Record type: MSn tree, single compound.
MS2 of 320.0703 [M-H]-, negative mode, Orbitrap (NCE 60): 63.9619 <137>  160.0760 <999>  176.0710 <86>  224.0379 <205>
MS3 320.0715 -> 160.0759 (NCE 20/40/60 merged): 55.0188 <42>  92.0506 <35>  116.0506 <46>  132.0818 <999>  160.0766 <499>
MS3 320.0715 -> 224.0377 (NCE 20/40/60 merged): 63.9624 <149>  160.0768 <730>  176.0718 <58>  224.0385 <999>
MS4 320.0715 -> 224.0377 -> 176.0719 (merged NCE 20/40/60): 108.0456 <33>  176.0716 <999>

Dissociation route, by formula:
C14H14N3O4S- -(C4H4N2O3S)-> C10H10NO-
C14H14N3O4S- -(C4H4N2O)-> C10H10NO3S- -(OS)-> C10H10NO2-
formula	C14H15N3O4S
smiles	c1c(NS(=O)(=O)c2ccc(N3CCCC3=O)cc2)noc1C
